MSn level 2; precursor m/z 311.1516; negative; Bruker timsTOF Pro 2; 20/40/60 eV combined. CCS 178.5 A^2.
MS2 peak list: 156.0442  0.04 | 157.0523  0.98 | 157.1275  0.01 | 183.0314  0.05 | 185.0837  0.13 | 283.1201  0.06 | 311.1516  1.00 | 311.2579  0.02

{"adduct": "[M-H]-", "formula": "C17H20N4O2", "groups": "amide, nitrile, benzene ring, imidazole", "smiles": "CCn1c(NC(=O)C2CCCOC2C)nc2cc(C#N)ccc21"}
